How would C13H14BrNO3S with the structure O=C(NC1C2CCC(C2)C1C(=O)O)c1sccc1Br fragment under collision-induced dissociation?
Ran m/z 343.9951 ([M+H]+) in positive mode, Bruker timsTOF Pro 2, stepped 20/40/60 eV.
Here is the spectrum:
mass/charge, Height [%], Ion
81.988, 5, C4H2S+
91.054, 3, C7H7+
93.034, 22, C6H5O+
93.070, 6, C7H9+
121.065, 65, C8H9O+
160.905, 4, C4H2BrS+
188.901, 72, C5H2BrOS+
259.938, 2, C8H7BrNO2S+
325.985, 100, C13H13BrNO2S+
343.995, 3, C13H15BrNO3S+
